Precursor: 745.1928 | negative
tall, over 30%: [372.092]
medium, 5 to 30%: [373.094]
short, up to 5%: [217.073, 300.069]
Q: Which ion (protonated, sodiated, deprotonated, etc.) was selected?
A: [2M-H]-
Q: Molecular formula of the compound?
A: C19H19NO5S
Q: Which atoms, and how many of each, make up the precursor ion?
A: C38H37N2O10S2-
Q: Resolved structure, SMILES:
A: O=C(NC1CC(C(=O)O)C1)c1cccc(S(=O)(=O)Cc2ccccc2)c1
Q: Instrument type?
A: Bruker timsTOF Pro 2
Q: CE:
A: 40 eV
Q: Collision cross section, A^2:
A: 262.7
